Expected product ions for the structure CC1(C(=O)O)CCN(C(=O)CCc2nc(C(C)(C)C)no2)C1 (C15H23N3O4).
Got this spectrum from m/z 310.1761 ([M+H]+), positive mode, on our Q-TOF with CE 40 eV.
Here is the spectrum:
productMz: [84.045,84.081,112.040,112.076,128.071,130.087,138.092,156.066,156.102,166.087,184.097,212.092]
ab: [3,29,4,10,26,16,4,5,4,10,48,100]
